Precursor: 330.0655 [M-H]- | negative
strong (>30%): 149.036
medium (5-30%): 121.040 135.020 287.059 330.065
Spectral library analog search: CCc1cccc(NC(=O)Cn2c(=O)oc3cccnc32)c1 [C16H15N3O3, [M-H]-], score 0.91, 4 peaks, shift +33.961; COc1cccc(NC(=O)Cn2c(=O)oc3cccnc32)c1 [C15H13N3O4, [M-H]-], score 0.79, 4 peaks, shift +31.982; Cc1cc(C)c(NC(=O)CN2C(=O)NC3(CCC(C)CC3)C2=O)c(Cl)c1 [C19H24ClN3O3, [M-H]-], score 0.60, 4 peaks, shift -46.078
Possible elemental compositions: C16H14ClN3O3 (+1.2 ppm), C11H17ClF3N3OS (-1.6 ppm), C13H18Cl2F3NO (+3.1 ppm), C10H16ClF2N3O5 (-5.7 ppm); 75 CHNOPSFCl formulas within 10 ppm
State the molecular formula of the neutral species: C16H14ClN3O3
For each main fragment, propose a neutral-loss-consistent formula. 149.036 C7H5N2O2-; 135.020 C6H3N2O2-; 121.040 C6H5N2O-
What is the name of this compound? N-(2-chloro-4,6-dimethylphenyl)-2-{2-oxo-2H,3H-[1,3]oxazolo[4,5-b]pyridin-3-yl}acetamide
Annotation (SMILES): Cc1cc(C)c(NC(=O)Cn2c(=O)oc3cccnc32)c(Cl)c1
Instrument: Bruker timsTOF Pro 2
Energy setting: 20 eV
Collision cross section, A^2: 176.6
